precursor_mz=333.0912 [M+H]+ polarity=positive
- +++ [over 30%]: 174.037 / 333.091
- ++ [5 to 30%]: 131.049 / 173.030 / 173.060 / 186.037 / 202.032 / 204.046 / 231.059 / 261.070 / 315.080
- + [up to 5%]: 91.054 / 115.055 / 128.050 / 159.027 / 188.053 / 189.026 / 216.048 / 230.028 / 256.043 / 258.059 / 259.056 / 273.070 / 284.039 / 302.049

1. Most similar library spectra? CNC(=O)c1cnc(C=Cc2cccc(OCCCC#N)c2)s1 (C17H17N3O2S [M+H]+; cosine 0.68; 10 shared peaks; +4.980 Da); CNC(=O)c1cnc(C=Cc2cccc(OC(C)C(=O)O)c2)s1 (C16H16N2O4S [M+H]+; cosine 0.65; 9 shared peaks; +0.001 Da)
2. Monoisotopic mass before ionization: 332.0831
3. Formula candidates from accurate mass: C12H19ClF2O6 (+0.3 ppm), C16H16N2O4S (+2.5 ppm), C9H11ClF2N10 (+4.4 ppm), C11H17ClN6O2S (+5.1 ppm), C15H19Cl2FN2O (-5.8 ppm); 90 CHNOPSFCl formulas within 10 ppm
4. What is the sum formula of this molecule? C16H16N2O4S
5. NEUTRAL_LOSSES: H2O (water) to 315.080
6. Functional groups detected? carboxylic acid; amide; benzene ring; thiazole
7. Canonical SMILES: CNC(=O)c1cnc(C=Cc2cccc(OCCC(=O)O)c2)s1
8. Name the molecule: 3-(3-{2-[5-(methylcarbamoyl)-1,3-thiazol-2-yl]ethenyl}phenoxy)propanoic acid
9. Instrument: Bruker timsTOF Pro 2
10. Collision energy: 20/40/60 eV combined
11. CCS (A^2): 186.7
